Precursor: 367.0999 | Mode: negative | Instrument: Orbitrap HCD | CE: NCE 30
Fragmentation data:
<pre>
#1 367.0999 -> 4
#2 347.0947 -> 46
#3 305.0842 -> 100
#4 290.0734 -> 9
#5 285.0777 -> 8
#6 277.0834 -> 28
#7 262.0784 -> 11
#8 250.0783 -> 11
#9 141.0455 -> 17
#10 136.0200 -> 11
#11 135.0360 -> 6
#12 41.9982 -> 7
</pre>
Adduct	[M-H]-
Neutral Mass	368.1085
Precursor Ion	C19H13F2N4O2-
Fragments	347.0947 C19H12FN4O2-; 305.0842 C17H10FN4O-; 141.0455 C9H5N2-; 136.0200 C7H3FNO-; 41.9982 CNO-
Neutral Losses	FH (hydrogen fluoride) to 347.0947
Diagnostic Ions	41.9982 = cyanate
Formula	C19H14F2N4O2
Rdbe	14
Groups	amide, benzene ring, indole, aryl fluoride
Smiles	Cc1nnc(-c2cc3ccccc3n2CC(=O)Nc2ccc(F)cc2F)o1
